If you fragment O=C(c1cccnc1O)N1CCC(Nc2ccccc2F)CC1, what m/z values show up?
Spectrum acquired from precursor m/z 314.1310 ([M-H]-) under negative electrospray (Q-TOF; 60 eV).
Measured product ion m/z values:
90.0355 (41, C6H4N-), 93.0218 (3, C5H3NO-), 94.0310 (15), 107.0371 (4, C6H5NO-), 110.0419 (100, C6H5FN-), 116.0510 (19, C8H6N-), 119.0242 (4, C6H3N2O-), 136.0569 (3, C8H7FN-), 137.0352 (4, C6H5N2O2-)
Ion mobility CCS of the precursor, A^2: 174.7
